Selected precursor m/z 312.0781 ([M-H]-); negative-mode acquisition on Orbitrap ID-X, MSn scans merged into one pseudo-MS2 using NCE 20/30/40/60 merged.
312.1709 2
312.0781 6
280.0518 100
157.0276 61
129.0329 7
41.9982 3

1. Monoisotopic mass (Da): 313.0863
2. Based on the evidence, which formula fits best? C16H12FN3O3
3. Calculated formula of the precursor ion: C16H11FN3O3-
4. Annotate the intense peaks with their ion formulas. 280.0518 C15H7FN3O2-; 157.0276 C8H3N3O-; 129.0329 C7H3N3-
5. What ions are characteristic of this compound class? 41.9982 = cyanate
6. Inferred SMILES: COC(=O)Nc1nc2ccc(C(=O)c3ccc(F)cc3)cc2[nH]1
7. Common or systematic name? Flubendazole
